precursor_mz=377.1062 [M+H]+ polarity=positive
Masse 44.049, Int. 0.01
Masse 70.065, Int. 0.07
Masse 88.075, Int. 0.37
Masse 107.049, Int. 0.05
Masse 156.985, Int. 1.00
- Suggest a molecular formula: C19H18ClFN2O3
- Interpreted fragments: 156.985 C7H3ClFO+; 88.075 C4H10NO+; 70.065 C4H8N+
- Putative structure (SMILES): O=C(Nc1ccc(CC(=O)N2CCOCC2)cc1)c1ccc(F)cc1Cl
- MS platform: Orbitrap ID-X
- CE: NCE 60%
